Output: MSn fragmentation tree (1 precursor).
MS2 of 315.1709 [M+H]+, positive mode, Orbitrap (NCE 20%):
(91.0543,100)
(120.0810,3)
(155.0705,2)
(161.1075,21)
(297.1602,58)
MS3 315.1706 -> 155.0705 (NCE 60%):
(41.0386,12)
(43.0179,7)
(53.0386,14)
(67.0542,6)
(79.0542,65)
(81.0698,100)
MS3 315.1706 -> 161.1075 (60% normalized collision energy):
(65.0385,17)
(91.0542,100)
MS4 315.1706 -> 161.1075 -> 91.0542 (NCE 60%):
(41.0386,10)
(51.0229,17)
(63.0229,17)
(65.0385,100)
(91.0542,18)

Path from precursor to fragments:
C18H23N2O3+ -(C10H12N2)-> C8H11O3+
C18H23N2O3+ -(C8H10O3)-> C10H13N2+ -(C3H6N2)-> C7H7+
Question: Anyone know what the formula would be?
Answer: C18H22N2O3
Question: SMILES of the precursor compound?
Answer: N#CCCN(Cc1ccccc1)C(=O)C1CCCCC1C(=O)O
Question: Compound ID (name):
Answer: 2-{[benzyl(2-cyanoethyl)amino]carbonyl}cyclohexanecarboxylic acid
